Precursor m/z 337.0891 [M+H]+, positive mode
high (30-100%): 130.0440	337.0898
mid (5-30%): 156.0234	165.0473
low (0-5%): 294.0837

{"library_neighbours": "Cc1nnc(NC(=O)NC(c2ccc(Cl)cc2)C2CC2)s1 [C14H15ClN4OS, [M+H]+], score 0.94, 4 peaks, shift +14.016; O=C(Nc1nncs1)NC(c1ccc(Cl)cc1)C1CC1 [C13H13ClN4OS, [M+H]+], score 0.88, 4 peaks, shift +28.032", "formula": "C15H17ClN4OS", "smiles": "C1CC1C(NC(=O)Nc1nnc(CC)s1)c1ccc(Cl)cc1", "instrument": "Bruker timsTOF Pro 2", "collision_energy": "20 eV", "ccs": "183.2"}
